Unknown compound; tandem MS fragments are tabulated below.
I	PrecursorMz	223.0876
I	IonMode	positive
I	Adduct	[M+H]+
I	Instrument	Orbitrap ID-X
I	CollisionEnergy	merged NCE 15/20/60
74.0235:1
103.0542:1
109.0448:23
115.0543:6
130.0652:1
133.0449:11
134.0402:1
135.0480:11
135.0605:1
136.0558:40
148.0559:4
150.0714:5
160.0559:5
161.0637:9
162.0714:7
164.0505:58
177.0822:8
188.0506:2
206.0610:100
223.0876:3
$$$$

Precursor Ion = C11H12FN2O2+
Formula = C11H11FN2O2
Rdbe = 7
Class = Organoheterocyclic compounds > Indoles and derivatives
Smiles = NC(Cc1c[nH]c2cc(F)ccc12)C(=O)O
Name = 6-Fluoro-DL-tryptophan
